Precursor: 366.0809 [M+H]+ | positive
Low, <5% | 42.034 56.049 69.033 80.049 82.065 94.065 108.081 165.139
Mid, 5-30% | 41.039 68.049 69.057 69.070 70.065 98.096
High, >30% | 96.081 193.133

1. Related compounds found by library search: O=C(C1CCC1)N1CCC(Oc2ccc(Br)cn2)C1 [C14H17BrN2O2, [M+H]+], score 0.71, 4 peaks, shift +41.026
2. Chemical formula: C16H20BrN3O2
3. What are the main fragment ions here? 193.133 C11H17N2O+; 98.096 C6H12N+; 96.081 C6H10N+; 70.065 C4H8N+; 69.070 C5H9+; 69.057 C4H7N+; 68.049 C4H6N+; 41.039 C3H5+
4. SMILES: O=C1C(N2CCC(Oc3ccncc3Br)C2)CCN1C1CC1
5. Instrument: Orbitrap ID-X, MSn scans merged into one pseudo-MS2
6. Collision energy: stepped or merged NCE 15/20/40/60
